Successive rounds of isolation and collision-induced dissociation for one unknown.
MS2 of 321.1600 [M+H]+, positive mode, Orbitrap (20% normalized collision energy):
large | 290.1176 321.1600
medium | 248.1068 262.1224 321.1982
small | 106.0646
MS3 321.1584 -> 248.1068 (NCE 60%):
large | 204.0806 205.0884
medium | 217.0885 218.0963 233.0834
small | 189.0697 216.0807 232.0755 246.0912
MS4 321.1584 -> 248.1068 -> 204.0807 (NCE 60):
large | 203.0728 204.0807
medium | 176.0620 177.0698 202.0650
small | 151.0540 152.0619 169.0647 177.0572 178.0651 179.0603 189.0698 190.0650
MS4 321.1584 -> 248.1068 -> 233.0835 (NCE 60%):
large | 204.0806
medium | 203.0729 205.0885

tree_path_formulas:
C20H21N2O2+ -(C3H7NO)-> C17H14NO+ -(C2H4O)-> C15H10N+
C20H21N2O2+ -(C3H7NO)-> C17H14NO+ -(CH3)-> C16H11NO+
formula	C20H20N2O2
smiles	COc1cccc(-c2[nH]c3ccccc3c2C2CCC(=O)N2C)c1
